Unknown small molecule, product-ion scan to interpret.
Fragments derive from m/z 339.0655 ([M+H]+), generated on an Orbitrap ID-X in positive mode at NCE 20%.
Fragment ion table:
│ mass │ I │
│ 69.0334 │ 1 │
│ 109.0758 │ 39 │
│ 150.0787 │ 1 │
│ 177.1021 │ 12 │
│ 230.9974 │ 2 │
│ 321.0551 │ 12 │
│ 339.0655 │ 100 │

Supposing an [M+H]+ ion, M works out to 339.0655 - 1.0073 = 338.0582 Da.
Candidate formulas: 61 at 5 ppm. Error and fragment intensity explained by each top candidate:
C15H16ClN2O3P -1.4 ppm, 100%
C16H16Cl2N2O2 -2.0 ppm, 100%
C10H13F2N4O5P -2.8 ppm, 100%
Result: C16H16Cl2N2O2 (-2.0 ppm, RDBE 9). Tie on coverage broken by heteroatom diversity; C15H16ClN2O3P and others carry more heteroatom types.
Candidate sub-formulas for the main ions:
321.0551 C16H15Cl2N2O+, loss of water (H2O)
177.1021 C10H13N2O+, loss of C6H4Cl2O
109.0758 C6H9N2+, loss of C10H8Cl2O2
Matched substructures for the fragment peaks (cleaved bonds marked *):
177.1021 *CCCC(=O)Nc1ccc(C)cn1
109.0758 *Nc1ccc(C)cn1
We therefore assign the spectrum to Cc1ccc(NC(=O)CCCOc2ccc(Cl)cc2Cl)nc1, a compound of formula C16H16Cl2N2O2.
